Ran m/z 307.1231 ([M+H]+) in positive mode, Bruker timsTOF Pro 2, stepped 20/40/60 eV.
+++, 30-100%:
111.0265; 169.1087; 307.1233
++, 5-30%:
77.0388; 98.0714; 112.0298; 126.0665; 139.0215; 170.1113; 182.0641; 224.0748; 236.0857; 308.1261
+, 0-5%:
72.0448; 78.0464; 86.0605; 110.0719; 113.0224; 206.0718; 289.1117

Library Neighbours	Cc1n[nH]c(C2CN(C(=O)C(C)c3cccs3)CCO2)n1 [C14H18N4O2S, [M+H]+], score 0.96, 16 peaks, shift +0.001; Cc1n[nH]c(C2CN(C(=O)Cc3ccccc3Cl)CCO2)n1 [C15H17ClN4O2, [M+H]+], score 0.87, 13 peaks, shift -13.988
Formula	C14H18N4O2S
Precursor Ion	C14H19N4O2S+
Rdbe	8
Groups	amide; morpholine; thiophene
Smiles	Cc1n[nH]c(C2CN(C(=O)Cc3ccc(C)s3)CCO2)n1
Name	1-[2-(3-methyl-1H-1,2,4-triazol-5-yl)morpholin-4-yl]-2-(5-methylthiophen-2-yl)ethan-1-one
